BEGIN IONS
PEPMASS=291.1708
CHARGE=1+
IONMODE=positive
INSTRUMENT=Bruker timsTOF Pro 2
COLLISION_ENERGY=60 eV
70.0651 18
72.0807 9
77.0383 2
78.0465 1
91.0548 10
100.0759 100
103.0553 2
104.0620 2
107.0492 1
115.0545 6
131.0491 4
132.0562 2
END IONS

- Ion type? [M+H]+
- State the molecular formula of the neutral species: C16H22N2O3
- Peak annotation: 131.0491 C9H7O+; 115.0545 C9H7+; 100.0759 C5H10NO+; 91.0548 C7H7+; 72.0807 C4H10N+; 70.0651 C4H8N+
- What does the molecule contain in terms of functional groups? amide, methoxy, tertiary amine, benzene ring, morpholine
- Resolved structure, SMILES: COc1cccc(C2(NC(=O)CN3CCOCC3)CC2)c1
